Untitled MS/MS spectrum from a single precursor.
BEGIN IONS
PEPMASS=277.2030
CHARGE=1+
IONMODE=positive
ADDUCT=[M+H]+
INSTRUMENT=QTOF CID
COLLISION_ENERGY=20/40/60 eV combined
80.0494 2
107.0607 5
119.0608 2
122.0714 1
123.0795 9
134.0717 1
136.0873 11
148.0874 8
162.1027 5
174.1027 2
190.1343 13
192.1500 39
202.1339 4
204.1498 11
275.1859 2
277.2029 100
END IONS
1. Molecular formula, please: C15H24N4O
2. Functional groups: amide; tertiary amine; aniline nitrogen; pyridine; piperidine
3. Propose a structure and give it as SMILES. Cc1cc(NC(=O)CN(C)C)cnc1N1CCCCC1
4. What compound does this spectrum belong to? 2-(dimethylamino)-N-[5-methyl-6-(piperidin-1-yl)pyridin-3-yl]acetamide
